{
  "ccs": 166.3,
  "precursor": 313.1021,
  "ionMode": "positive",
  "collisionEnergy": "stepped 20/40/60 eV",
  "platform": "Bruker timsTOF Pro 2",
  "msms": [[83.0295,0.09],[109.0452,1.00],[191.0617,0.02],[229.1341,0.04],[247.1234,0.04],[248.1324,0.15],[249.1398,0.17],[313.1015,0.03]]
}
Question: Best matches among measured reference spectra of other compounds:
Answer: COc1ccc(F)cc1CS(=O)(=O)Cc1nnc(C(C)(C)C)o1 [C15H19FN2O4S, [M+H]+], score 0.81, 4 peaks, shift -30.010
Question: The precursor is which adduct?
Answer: [M+H]+
Question: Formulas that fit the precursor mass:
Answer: C14H14F6O (-0.2 ppm), C14H17FN2O3S (+1.4 ppm), C13H20Cl2F2N2 (-7.5 ppm); 57 CHNOPSFCl formulas within 10 ppm
Question: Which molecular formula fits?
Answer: C14H17FN2O3S
Question: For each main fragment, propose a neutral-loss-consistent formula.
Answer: 109.0452 C7H6F+
Question: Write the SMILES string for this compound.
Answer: CC(C)(C)c1nnc(CS(=O)(=O)Cc2ccc(F)cc2)o1
